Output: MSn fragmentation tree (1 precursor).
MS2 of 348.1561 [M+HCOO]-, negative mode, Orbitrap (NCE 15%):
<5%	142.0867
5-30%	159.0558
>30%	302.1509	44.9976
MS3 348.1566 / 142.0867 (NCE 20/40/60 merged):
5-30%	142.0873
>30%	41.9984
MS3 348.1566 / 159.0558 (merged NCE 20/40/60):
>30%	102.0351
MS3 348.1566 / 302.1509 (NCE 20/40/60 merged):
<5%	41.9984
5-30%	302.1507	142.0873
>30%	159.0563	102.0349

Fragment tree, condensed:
C17H22N3O5-, minus C10H10N2O3 gives C7H12NO2-
C17H22N3O5-, minus C8H15NO4 gives C9H7N2O-
C17H22N3O5-, minus CH2O2 gives C16H20N3O3-
{"formula": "C16H21N3O3", "smiles": "CCC(C)C(CO)NC(=O)c1nn(C)c(=O)c2ccccc12"}
